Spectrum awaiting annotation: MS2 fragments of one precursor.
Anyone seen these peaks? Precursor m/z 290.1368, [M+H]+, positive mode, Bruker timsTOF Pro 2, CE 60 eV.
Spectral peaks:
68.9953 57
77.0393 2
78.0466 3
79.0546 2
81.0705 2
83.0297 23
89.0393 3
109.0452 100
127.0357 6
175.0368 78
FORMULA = C14H18F3NO2
SMILES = OCC1CCC(NCc2ccc(OC(F)(F)F)cc2)C1
